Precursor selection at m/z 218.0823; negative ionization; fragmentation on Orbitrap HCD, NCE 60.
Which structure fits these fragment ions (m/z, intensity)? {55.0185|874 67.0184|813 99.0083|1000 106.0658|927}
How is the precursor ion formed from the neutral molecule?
[M-H]-
Enter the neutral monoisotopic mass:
219.0895
Q: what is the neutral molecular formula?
C12H13NO3
Deduce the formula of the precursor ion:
C12H12NO3-
Which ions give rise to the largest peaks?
106.0658 C7H8N-, 99.0083 C4H3O3-, 67.0184 C4H3O-, 55.0185 C3H3O-
Functional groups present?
carboxylic acid, lactam, benzene ring
Report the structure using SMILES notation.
Cc1ccccc1N1CC(C(=O)O)CC1=O
